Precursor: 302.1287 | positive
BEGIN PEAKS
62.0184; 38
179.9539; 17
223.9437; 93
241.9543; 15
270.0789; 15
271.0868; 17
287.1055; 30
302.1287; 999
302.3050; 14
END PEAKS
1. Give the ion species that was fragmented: [M+H]+
2. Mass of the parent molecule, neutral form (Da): 301.1215
3. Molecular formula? C19H15N3O
4. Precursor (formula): C19H16N3O+
5. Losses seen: CH3 (a methyl radical) to 287.1055
6. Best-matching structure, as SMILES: COc1nc(N)c(C#N)c(-c2ccccc2)c1-c1ccccc1
7. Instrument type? Orbitrap ID-X
8. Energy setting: 20% (normalized)
